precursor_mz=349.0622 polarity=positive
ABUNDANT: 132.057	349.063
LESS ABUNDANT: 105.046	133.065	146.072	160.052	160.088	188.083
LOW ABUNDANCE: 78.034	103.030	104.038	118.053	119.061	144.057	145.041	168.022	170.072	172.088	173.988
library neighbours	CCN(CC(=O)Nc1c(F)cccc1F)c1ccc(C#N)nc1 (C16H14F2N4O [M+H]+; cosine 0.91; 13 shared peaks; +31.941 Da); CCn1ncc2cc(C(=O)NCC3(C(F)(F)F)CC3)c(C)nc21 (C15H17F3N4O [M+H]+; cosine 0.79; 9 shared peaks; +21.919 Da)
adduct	[M+H]+
candidate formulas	C16H14Cl2N4O (+1.3 ppm), C9H7F3N8O4 (+2.0 ppm), C12H6F2N8O3 (+5.3 ppm), C12H14FN2O7P (+7.6 ppm); 131 CHNOPSFCl formulas within 10 ppm
formula	C16H14Cl2N4O
precursor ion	C16H15Cl2N4O+
smiles	CCN(CC(=O)Nc1c(Cl)cccc1Cl)c1ccc(C#N)nc1
instrument	Bruker timsTOF Pro 2
collision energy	stepped 20/40/60 eV
ccs	181.1
